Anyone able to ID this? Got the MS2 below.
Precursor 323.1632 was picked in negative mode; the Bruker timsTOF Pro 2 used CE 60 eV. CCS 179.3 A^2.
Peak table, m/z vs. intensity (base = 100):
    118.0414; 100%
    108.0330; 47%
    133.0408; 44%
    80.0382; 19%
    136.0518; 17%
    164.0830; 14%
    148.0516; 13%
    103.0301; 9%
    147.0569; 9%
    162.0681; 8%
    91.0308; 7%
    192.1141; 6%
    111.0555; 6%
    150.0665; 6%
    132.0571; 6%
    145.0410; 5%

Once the [M-H]- adduct is accounted for, M = 323.1632 + 1.0073 = 324.1705 Da.
Elemental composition C17H20N6O (+1.9 ppm, RDBE 11), picked from 35 formulas within 10 ppm.
Going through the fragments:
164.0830 C8H10N3O-, loss of C9H9N3
162.0681 C8H8N3O-, loss of C9H11N3
148.0516 C7H6N3O-, loss of C10H13N3
147.0569 C8H7N2O-, loss of C9H12N4
136.0518 C6H6N3O-, loss of C11H13N3
133.0408 C7H5N2O-, loss of C10H14N4
118.0414 C6H4N3-, loss of C11H15N3O
103.0301 C6H3N2-, loss of C11H16N4O
80.0382 C4H4N2-, loss of C13H15N4O
Bond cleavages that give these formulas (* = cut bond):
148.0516 *C(*)c1n[nH]cc1C(=O)N(C)C
136.0518 *c1n[nH]cc1C(=O)N(C)C
118.0414 *N(*)c1cccnc1C#N
103.0301 *c1cccnc1C#N
Assigned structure CN(C)C(=O)c1c[nH]nc1C1CCCN(c2cccnc2C#N)C1; molecular formula C17H20N6O.
